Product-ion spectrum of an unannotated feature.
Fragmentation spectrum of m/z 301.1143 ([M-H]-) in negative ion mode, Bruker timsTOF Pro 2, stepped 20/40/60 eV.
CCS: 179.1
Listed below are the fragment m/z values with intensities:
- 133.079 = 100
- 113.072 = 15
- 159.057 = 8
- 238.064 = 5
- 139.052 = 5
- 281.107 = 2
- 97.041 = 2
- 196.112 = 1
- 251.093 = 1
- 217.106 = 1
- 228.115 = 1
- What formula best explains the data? C12H19FN4O2S
- Please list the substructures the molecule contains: amide; urea; thiazole
- What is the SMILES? CCC(NC(=O)NC(C)C(=O)NCCF)c1nccs1
- State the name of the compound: N-(2-fluoroethyl)-2-({[1-(1,3-thiazol-2-yl)propyl]carbamoyl}amino)propanamide
